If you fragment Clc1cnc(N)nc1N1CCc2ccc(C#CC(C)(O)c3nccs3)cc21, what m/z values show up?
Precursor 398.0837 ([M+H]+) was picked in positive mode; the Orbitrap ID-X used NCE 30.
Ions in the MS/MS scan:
M/Z  Relative
398.0834  23
380.0734  1000
365.1039  21
344.0964  36
330.0808  21
313.0854  929
295.0750  76
273.0540  57
271.0750  416
252.0718  46
251.0640  25
152.0166  59
128.0166  465
86.0059  216
